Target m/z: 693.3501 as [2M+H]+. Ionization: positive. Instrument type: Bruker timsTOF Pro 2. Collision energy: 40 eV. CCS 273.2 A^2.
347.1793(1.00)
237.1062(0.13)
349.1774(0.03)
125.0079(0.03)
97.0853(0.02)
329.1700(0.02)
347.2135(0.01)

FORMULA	C19H26N2O2S
PRECURSOR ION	C38H53N4O4S2+
FRAGMENTS	237.1062 C12H17N2OS+
NAME	N-{3-[2-(2,2-dimethylcyclopropyl)acetyl]-3-azabicyclo[3.2.0]heptan-6-yl}-5-methylthiophene-3-carboxamide
SMILES	Cc1cc(C(=O)NC2CC3CN(C(=O)CC4CC4(C)C)CC32)cs1
